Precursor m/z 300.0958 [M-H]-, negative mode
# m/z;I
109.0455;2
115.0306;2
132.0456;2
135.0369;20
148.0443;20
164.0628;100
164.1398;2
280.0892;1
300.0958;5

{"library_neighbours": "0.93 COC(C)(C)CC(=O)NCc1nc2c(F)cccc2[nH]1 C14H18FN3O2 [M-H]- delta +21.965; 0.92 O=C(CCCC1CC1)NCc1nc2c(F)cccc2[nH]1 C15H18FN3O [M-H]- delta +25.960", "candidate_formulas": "C8H15ClF3N7 (+0.4 ppm), C16H13F2N3O (+1.4 ppm), C16H16FN3S (-6.0 ppm), C12H22Cl2FNO2 (+6.4 ppm), C9H19NO10 (+7.2 ppm); 38 CHNOPSFCl formulas within 10 ppm", "formula": "C16H13F2N3O", "smiles": "c1cccc(F)c1CC(=O)NCc1nc2cc(F)ccc2[nH]1", "instrument": "Bruker timsTOF Pro 2", "collision_energy": "20/40/60 eV combined", "ccs": "171.3"}
